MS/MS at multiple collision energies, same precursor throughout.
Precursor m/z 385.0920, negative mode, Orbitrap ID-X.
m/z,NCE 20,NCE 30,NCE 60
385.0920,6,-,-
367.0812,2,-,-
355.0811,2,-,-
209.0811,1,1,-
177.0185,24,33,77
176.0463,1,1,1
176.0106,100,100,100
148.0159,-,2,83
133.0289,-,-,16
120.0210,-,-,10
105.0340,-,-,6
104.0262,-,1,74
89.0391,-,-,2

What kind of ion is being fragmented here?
[M-H]-
Peak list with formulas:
177.0185 C9H5O4-, 176.0106 C9H4O4-, 148.0159 C8H4O3-, 133.0289 C8H5O2-, 120.0210 C7H4O2-, 104.0262 C7H4O-
Which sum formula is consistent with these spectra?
C20H18O8
2D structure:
COc1cc(C2Oc3cc4oc(=O)ccc4cc3OC2CO)cc(OC)c1O
Common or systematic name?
Moluccanin
